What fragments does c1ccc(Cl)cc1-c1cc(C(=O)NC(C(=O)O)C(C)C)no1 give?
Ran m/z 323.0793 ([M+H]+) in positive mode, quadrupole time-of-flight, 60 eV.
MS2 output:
MZ	Intensity	assignment
110.9985	0.38	C6H4Cl+
113.0396	0.46
114.0346	0.20	C8H4N+
138.9944	1.00
228.0898	0.03	C13H12N2O2+
274.9843	0.03
CCS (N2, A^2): 203.7
